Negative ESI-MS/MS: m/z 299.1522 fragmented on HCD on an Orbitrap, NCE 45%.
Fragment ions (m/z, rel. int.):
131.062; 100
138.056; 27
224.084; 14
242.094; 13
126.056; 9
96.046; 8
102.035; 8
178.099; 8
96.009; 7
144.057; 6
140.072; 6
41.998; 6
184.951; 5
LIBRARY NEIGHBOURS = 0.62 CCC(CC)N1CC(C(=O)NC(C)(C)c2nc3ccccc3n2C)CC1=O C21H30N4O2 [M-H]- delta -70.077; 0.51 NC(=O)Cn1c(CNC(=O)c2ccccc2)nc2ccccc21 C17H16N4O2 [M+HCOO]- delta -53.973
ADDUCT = [M-H]-
FORMULA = C16H20N4O2
FRAGMENTS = 242.094 C13H12N3O2-, 224.084 C13H10N3O-, 138.056 C7H8NO2-, 131.062 C8H7N2-, 126.056 C6H8NO2-, 102.035 C7H4N-, 96.046 C5H6NO-, 96.009 C4H2NO2-
GROUPS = amide, lactam, benzene ring, imidazole
SMILES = CCN1CC(C(=O)NCc2nc3ccccc3n2C)CC1=O
NAME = 1-ethyl-N-[(1-methyl-1H-1,3-benzodiazol-2-yl)methyl]-5-oxopyrrolidine-3-carboxamide
